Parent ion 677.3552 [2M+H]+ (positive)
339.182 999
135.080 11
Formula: C19H22N4O2
Fragments: 339.182 C19H23N4O2+
Smiles: CCN(C(=O)c1cnc2[nH]c(C)nc2c1)C(C)c1cccc(OC)c1
Instrument: Bruker timsTOF Pro 2
Collision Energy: 20 eV
Ccs: 257.6
